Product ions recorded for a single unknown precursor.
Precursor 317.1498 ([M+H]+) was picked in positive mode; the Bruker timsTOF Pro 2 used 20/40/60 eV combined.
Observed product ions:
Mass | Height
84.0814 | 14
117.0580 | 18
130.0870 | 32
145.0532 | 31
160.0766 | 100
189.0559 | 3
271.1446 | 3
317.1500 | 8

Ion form [M+H]+; neutral M computed as 317.1498 - 1.0073 = 316.1425.
10 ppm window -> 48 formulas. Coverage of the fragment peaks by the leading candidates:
C8H22FN6O4P +0.3 ppm, 99%
C17H20N2O4 +0.7 ppm, 100%
C10H20N8O2S -1.5 ppm, 99%
C10H17FN8O3 +5.6 ppm, 100%
Parsimony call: C17H20N2O4 (+0.7 ppm, RDBE 9) beats C10H17FN8O3, which covers the fragments equally but needs more heteroatom kinds.
Subformula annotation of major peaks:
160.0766 C10H10NO+, loss of C7H11NO3
145.0532 C9H7NO+, loss of C8H14NO3
130.0870 C6H12NO2+, loss of C11H9NO2
117.0580 C8H7N+, loss of C9H14NO4
84.0814 C5H10N+, loss of C12H11NO4; tetrahydropyridinium (piperidine type)
Candidate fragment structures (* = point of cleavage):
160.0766 *Cc1c[nH]c2ccc(OC)cc12
145.0532 *c1c[nH]c2ccc(OC)cc12
130.0870 *N1CCCCC1C(=O)O
117.0580 *c1ccc2[nH]cc(*)c2c1
We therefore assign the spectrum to COc1ccc2[nH]cc(CC(=O)N3CCCCC3C(=O)O)c2c1, a compound of formula C17H20N2O4.
